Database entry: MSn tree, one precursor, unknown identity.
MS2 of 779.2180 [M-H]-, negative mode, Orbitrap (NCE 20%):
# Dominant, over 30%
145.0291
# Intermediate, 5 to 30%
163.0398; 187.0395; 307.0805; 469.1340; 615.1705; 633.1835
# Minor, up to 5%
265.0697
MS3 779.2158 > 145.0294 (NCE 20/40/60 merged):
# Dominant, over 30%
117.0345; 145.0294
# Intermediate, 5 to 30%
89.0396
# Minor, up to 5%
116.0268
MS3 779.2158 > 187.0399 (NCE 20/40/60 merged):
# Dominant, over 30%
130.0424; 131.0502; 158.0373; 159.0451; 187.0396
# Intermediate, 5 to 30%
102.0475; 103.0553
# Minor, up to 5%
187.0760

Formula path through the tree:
C39H39O17- -(C30H34O15)-> C9H5O2-
C39H39O17- -(C28H32O14)-> C11H7O3-
{"formula": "C39H40O17", "name": "Myricadenin A", "smiles": "O=C(C=Cc1ccc(O)cc1)OCC1OC(OC2(CO)OC(CO)C(OC(=O)C=Cc3ccc(O)cc3)C2O)C(OC(=O)C=Cc2ccc(O)cc2)C(O)C1O"}
